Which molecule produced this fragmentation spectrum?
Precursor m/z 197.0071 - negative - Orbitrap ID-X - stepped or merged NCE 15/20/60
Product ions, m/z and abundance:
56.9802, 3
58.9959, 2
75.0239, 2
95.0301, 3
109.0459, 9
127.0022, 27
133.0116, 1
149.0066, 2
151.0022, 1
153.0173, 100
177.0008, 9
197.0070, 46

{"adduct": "[M-H]-", "neutral_mass": "198.0151", "precursor_ion": "C9H6FO2S-", "fragments": "177.0008 C9H5O2S-; 153.0173 C8H6FS-; 127.0022 C6H4FS-; 109.0459 C7H6F-; 56.9802 C2HS-", "neutral_losses": "FH (hydrogen fluoride) to 177.0008; CO2 (carbon dioxide) to 153.0173", "formula": "C9H7FO2S", "rdbe": "6", "groups": "carboxylic acid; thioether; benzene ring; aryl fluoride", "smiles": "O=C(O)C1Cc2c(F)cccc2S1"}
